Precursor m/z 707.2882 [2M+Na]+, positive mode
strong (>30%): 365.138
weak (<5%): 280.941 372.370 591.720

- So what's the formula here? C18H19FN4O2
- Product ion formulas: 365.138 C18H19FN4NaO2+
- MS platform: Bruker timsTOF Pro 2
- Energy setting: 40 eV
- CCS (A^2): 271.2
